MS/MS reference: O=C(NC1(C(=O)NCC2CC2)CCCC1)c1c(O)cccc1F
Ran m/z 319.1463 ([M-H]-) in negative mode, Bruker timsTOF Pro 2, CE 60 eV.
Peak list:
91.019:45[C6H3O-] 111.025:100[C6H4FO-] 116.015:3[C7H2NO-] 128.072:5 136.021:11[C7H3FNO-]
Ion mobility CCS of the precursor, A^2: 175.0
